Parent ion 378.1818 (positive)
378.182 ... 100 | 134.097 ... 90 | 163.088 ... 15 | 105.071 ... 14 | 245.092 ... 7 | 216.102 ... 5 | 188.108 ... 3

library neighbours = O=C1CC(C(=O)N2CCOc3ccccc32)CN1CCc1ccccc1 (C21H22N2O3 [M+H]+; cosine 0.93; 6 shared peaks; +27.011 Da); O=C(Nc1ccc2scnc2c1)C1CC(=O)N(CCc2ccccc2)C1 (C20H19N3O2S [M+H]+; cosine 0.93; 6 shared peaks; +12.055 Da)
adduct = [M+H]+
neutral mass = 377.1739
formula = C22H23N3O3
smiles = O=C1CCc2cc(NC(=O)C3CC(=O)N(CCc4ccccc4)C3)ccc2N1
instrument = Bruker timsTOF Pro 2
collision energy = 20 eV
ccs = 198.3
